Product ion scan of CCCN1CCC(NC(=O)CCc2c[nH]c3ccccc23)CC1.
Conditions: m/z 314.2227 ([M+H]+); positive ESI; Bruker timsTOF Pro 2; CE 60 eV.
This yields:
strong (>30%): 130.0655
medium (5-30%): 77.0386 84.0806 103.0542 126.1279
weak (<5%): 72.0810 98.0962 128.0495
CCS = 171.5
